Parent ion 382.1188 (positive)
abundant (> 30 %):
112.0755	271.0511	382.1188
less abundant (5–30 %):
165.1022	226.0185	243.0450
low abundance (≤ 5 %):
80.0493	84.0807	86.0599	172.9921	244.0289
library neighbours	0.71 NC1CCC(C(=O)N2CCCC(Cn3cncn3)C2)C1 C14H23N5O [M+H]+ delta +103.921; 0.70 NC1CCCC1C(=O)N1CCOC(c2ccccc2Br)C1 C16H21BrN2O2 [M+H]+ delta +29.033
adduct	[M+H]+
candidate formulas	C14H25FN3O2PS2 (+1.4 ppm), C17H21Cl2N5O (-2.1 ppm), C11H24FNO10S (+2.7 ppm), C11H19N5O10 (-4.4 ppm); 67 CHNOPSFCl formulas within 5 ppm
formula	C17H21Cl2N5O
smiles	N1CCC(C(=O)NCc2cn(CCc3cc(Cl)ccc3Cl)nn2)CC1
name	N-({1-[2-(2,5-dichlorophenyl)ethyl]-1H-1,2,3-triazol-4-yl}methyl)piperidine-4-carboxamide
instrument	Orbitrap ID-X
collision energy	NCE 20%
